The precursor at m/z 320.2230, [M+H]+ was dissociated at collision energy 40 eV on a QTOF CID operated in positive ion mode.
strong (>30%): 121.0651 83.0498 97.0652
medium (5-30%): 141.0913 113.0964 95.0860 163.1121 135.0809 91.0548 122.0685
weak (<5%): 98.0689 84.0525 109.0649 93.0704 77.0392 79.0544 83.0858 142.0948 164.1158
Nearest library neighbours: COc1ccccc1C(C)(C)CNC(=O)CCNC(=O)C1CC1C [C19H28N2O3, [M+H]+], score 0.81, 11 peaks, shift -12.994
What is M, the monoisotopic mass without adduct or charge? 319.2147
Q: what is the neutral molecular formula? C19H29NO3
Which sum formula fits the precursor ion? C19H30NO3+
Tentative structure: COc1cccc(CC(C)(C)NC(=O)C(C)C2CCOCC2)c1
